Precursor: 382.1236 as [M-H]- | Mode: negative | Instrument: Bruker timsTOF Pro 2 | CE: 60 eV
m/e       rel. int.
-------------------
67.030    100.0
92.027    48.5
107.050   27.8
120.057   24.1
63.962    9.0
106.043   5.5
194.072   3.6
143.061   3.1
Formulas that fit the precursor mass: C20H18F5NO (+0.1 ppm), C20H21N3O3S (+1.3 ppm), C18H20F3N3OS (+7.7 ppm); 114 CHNOPSFCl formulas within 10 ppm
Molecular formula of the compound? C20H21N3O3S
Propose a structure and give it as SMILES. COc1cccc(CS(=O)(=O)N2CC(n3ccnc3)Cc3ccccc32)c1
What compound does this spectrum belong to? 3-(1H-imidazol-1-yl)-1-[(3-methoxyphenyl)methanesulfonyl]-1,2,3,4-tetrahydroquinoline
